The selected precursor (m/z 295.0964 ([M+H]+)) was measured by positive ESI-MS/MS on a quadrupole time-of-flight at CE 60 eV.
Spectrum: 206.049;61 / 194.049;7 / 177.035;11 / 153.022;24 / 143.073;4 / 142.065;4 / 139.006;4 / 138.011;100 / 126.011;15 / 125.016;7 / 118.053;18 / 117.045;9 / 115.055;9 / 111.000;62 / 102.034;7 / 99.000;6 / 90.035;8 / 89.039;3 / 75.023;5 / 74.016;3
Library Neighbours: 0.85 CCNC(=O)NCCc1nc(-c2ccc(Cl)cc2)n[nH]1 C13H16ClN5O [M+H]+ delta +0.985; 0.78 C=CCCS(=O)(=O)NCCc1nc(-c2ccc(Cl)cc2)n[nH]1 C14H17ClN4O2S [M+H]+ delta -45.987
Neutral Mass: 294.0884
Formula: C13H15ClN4O2
Fragments: 206.049 C10H9ClN3+; 194.049 C9H9ClN3+; 125.016 C7H6Cl+; 111.000 C6H4Cl+; 75.023 C6H3+; 74.016 C6H2+
Diagnostic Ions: 125.016 = chlorobenzyl
Smiles: COCC(=O)NCCc1nc(-c2ccc(Cl)cc2)n[nH]1
Name: N-{2-[3-(4-chlorophenyl)-1H-1,2,4-triazol-5-yl]ethyl}-2-methoxyacetamide
